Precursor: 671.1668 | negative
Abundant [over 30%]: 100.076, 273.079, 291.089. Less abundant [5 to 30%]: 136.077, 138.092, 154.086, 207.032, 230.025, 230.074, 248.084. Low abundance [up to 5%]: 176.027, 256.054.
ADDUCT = [2M-H]-
FORMULA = C16H17ClN2O4
FRAGMENTS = 207.032 C10H8ClN2O-; 176.027 C10H7ClN-; 100.076 C5H10NO-
NAME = 2-({[3-(4-chlorophenyl)-1,2-oxazol-5-yl]methyl}carbamoyl)-3-methylbutanoic acid
SMILES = CC(C)C(C(=O)O)C(=O)NCc1cc(-c2ccc(Cl)cc2)no1
INSTRUMENT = Bruker timsTOF Pro 2
COLLISION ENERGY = 60 eV
CCS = 259.9
